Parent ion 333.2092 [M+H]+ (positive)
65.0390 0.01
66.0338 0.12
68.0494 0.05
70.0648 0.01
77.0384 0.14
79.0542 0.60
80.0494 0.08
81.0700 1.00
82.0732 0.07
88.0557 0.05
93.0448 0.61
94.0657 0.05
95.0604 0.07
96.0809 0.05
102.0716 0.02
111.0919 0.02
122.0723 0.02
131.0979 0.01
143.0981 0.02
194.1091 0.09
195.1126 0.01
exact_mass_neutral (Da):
332.2012
MolecularFormula:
C18H25FN4O
Write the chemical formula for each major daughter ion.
93.0448 C5H5N2+, 81.0700 C6H9+, 79.0542 C6H7+, 77.0384 C6H5+, 66.0338 C4H4N+
Give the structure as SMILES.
CN(CC1CC(F)CN1Cc1cncnc1)C(=O)C1CC=CCC1
Which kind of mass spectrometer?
Bruker timsTOF Pro 2
Energy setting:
60 eV
Collision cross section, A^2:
178.0
